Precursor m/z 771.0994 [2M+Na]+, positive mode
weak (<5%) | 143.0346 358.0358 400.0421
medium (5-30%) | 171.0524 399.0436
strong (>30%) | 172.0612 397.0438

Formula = C15H13F3N2O4S
Instrument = Bruker timsTOF Pro 2
Collision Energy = 60 eV
Ccs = 258.4
